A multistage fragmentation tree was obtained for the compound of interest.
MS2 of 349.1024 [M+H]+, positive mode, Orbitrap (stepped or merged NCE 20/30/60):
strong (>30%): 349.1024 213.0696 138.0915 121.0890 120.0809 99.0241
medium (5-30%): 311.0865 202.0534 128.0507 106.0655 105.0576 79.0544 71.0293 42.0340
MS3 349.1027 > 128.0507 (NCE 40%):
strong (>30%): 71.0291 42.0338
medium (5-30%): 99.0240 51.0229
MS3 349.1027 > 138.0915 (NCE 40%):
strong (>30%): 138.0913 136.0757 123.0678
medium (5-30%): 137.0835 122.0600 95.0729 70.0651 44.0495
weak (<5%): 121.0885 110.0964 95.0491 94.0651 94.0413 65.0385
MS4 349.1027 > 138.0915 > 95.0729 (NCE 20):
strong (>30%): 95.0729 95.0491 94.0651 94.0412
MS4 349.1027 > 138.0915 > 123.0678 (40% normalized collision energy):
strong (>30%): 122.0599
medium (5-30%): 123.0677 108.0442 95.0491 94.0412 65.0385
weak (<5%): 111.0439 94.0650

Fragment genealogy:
C14H19F2N2O4S+ -(C8H12FNO3S)-> C6H7FNO+
Formula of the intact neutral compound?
C14H18F2N2O4S
SMILES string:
CN(C)c1cccc(S(=O)(=O)N2CCC(F)(F)C(C(=O)O)C2)c1
